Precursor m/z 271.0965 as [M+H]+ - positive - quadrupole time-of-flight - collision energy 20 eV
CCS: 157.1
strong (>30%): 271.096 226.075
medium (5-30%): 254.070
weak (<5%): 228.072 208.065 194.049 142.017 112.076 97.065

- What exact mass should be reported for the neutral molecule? 270.0884
- Elemental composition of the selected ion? C11H16ClN4O2+
- Fragment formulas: 254.070 C11H13ClN3O2+, 226.075 C10H13ClN3O+, 208.065 C10H11ClN3+
- What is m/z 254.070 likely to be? C11H13ClN3O2+
- Which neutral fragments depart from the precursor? H3N (ammonia) to 254.070, CH3NO (formamide (or NH3 + CO)) to 226.075
- Which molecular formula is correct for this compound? C11H15ClN4O2
- Calc. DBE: 6
- Structural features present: amide, alcohol, piperidine, pyrimidine, aryl chloride
- What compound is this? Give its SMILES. NC(=O)C(O)C1CCN(c2ncc(Cl)cn2)CC1
